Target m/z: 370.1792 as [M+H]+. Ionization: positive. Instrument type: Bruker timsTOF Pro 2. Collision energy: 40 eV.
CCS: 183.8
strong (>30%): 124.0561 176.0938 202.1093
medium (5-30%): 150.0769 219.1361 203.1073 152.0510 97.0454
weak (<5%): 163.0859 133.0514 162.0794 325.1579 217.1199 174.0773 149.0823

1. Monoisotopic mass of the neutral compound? 369.1713
2. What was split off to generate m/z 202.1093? C8H9FN2O
3. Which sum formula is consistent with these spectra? C18H20FN7O
4. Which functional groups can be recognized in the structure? amide, tertiary amine, benzene ring, piperazine, pyrazole, pyrimidine, aryl fluoride
5. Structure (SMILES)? Cn1ncc2c(N3CCN(C(C(N)=O)c4ccc(F)cc4)CC3)ncnc21
